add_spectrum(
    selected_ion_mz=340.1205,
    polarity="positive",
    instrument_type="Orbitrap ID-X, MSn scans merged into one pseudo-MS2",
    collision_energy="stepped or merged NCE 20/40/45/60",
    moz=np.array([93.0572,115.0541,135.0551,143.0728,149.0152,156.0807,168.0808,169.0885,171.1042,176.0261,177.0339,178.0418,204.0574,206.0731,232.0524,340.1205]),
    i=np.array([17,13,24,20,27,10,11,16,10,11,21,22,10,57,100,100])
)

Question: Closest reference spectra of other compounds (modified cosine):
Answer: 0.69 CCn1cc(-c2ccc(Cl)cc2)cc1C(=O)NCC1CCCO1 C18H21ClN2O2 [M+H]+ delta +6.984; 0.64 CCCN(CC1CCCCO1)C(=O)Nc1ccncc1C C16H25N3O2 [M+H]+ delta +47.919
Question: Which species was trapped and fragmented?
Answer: [M+H]+
Question: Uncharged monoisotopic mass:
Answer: 339.1138
Question: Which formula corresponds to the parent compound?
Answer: C19H18ClN3O
Question: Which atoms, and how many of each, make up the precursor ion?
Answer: C19H19ClN3O+
Question: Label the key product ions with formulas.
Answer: 232.0524 C13H11ClNO+; 206.0731 C12H13ClN+; 178.0418 C10H9ClN+; 177.0339 C13H5O+; 176.0261 C10H7ClN+; 169.0885 C12H11N+; 135.0551 C7H7N2O+; 93.0572 C6H7N+
Question: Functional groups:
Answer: amide, benzene ring, pyridine, aryl chloride
Question: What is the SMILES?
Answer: CCn1cc(-c2ccc(Cl)cc2)cc1C(=O)NCc1cccnc1
Question: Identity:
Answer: 4-(4-CHLOROPHENYL)-1-ETHYL-N-[(PYRIDIN-3-YL)METHYL]-1H-PYRROLE-2-CARBOXAMIDE
